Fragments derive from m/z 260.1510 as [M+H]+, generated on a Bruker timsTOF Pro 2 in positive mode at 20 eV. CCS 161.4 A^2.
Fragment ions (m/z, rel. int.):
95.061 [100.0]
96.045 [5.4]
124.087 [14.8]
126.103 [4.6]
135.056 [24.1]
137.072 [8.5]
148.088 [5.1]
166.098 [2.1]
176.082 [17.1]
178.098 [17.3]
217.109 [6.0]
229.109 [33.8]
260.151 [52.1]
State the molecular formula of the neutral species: C13H17N5O. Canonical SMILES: Cc1ncc(C(=O)N(C)Cc2cnn(C)c2)c(C)n1.
